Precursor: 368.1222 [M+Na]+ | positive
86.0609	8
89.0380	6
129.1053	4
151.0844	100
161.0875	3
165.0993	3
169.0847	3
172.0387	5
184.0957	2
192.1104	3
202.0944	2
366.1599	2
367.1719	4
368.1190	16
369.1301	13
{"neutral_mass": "345.1325", "candidate_formulas": "C17H25ClFNOS (+0.1 ppm), C13H15F4N7 (+1.4 ppm), C17H19N3O5 (+1.5 ppm), C10H22ClF2N7S (+4.6 ppm), C11H24ClN3O7 (+7.8 ppm); 66 CHNOPSFCl formulas within 10 ppm", "formula": "C17H19N3O5", "smiles": "CC(=O)NCCN(C(=O)c1ccc(-c2cnco2)cc1)C(C)C(=O)O", "instrument": "Bruker timsTOF Pro 2", "collision_energy": "stepped 20/40/60 eV", "ccs": "192.4"}
